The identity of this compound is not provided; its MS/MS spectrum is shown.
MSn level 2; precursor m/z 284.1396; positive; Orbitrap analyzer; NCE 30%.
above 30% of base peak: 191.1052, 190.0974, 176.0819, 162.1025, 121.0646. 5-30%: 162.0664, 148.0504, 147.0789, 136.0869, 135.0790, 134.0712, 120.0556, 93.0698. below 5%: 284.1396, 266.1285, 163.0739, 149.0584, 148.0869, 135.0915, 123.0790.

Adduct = [M+H]+
Formula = C16H17N3O2
Smiles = CC(Oc1ccccc1)C(=O)Nc1nccnc1C1CC1
